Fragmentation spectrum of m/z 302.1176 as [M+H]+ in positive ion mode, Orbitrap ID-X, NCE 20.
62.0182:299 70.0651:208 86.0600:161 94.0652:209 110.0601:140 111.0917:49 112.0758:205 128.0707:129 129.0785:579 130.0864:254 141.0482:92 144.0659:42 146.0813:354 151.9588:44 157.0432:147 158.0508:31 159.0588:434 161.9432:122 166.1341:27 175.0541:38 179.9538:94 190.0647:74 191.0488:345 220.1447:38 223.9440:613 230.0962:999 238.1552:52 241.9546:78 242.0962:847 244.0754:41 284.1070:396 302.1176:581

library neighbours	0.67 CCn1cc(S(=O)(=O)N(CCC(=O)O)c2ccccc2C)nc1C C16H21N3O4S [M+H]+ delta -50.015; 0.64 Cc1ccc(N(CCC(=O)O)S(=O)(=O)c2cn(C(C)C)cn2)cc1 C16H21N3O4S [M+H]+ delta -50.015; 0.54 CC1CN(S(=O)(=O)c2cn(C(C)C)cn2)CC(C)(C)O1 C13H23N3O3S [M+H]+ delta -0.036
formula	C12H19N3O4S
fragments	284.1070 C12H18N3O3S+, 242.0962 C10H16N3O2S+, 230.0962 C9H16N3O2S+, 130.0864 C6H12NO2+, 129.0785 C6H11NO2+, 112.0758 C6H10NO+, 94.0652 C6H8N+, 70.0651 C4H8N+
groups	carboxylic acid, sulfonamide, imidazole
smiles	[nH]1c(S(=O)(=O)N(CCC(=O)O)C2CC2)cnc1C(C)C
